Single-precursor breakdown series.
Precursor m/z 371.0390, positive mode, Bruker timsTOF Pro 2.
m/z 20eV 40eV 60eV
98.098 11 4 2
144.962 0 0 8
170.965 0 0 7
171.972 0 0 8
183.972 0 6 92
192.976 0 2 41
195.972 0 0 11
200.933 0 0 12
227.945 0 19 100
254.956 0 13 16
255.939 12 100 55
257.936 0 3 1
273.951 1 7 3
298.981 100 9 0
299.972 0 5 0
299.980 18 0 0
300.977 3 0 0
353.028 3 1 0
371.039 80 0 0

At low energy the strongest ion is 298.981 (C12H9Cl2N2OS+), but at high energy 227.945 (C9H4Cl2NS+) outgrows it.
1. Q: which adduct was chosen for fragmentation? [M+H]+
2. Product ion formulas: 298.981 C12H9Cl2N2OS+, 255.939 C10H4Cl2NOS+, 254.956 C10H5Cl2N2S+, 227.945 C9H4Cl2NS+, 192.976 C9H4ClNS+, 98.098 C6H12N+
3. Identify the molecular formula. C16H16Cl2N2O2S
4. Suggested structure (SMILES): c1(-c2ccc(Cl)c(Cl)c2)nc(C(=O)N2CCOC(C)(C)C2)cs1
